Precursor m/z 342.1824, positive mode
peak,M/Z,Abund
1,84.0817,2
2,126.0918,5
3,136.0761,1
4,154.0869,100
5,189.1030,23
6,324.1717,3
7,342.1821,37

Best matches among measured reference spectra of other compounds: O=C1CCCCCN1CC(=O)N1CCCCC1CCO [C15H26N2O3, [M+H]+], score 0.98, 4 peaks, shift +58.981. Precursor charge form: [M+H]+. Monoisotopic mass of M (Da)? 341.1739. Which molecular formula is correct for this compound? C19H23N3O3. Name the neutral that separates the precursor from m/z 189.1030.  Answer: C8H11NO2. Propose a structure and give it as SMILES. Cc1nc(-c2cccc(NC(=O)C3CCCCN(C)C3=O)c2)oc1C. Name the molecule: N-[3-(4,5-dimethyl-1,3-oxazol-2-yl)phenyl]-1-methyl-2-oxoazepane-3-carboxamide. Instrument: Bruker timsTOF Pro 2. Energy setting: 20 eV. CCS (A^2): 190.5.
